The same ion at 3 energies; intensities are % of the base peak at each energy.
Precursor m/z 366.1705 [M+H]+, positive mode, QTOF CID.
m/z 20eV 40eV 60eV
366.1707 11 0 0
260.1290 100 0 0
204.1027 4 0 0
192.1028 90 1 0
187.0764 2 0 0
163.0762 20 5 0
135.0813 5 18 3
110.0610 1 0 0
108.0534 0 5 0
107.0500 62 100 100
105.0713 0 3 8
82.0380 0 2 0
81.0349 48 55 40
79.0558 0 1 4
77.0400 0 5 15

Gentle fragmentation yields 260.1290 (C15H18NO3+) as the main ion, while stronger fragmentation makes 107.0500 (C7H7O+) the main ion.
{"fragments": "260.1290 C15H18NO3+; 192.1028 C11H14NO2+; 163.0762 C10H11O2+; 135.0813 C9H11O+; 107.0500 C7H7O+; 81.0349 C5H5O+; 77.0400 C6H5+", "formula": "C22H23NO4", "name": "2-(2,5-dimethylphenoxy)-N-[(furan-2-yl)methyl]-N-[(4-hydroxyphenyl)methyl]acetamide", "smiles": "Cc1ccc(C)c(OCC(=O)N(Cc2ccc(O)cc2)Cc2ccco2)c1"}
